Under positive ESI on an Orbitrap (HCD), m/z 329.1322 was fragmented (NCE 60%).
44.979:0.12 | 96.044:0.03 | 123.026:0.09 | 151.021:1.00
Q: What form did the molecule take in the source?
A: [M+H]+
Q: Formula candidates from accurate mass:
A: C12H19F3N2O5 (+1.0 ppm), C18H20N2O2S (+1.1 ppm), C10H24N4O4S2 (+3.1 ppm), C23H17FO (-4.3 ppm); 29 CHNOPSFCl formulas within 5 ppm
Q: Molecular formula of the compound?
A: C18H20N2O2S
Q: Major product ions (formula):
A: 151.021 C8H7OS+, 123.026 C7H7S+, 44.979 CHS+
Q: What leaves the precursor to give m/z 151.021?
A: C10H14N2O
Q: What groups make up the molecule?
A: amide, thioether, benzene ring, pyridine, piperidine
Q: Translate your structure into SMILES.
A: n1ccc(OC2CCCN(C(=O)c3ccccc3SC)C2)cc1
